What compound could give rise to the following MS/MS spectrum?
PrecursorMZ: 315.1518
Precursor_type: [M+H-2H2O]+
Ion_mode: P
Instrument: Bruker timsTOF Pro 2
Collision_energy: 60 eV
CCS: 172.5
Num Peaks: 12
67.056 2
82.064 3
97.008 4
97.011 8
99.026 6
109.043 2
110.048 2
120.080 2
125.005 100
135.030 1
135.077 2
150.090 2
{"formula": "C18H26N2O3S", "name": "N-[1-(2-cyclopropyl-2-methoxypropanoyl)piperidin-4-yl]-5-methylthiophene-2-carboxamide", "smiles": "COC(C)(C(=O)N1CCC(NC(=O)c2ccc(C)s2)CC1)C1CC1"}
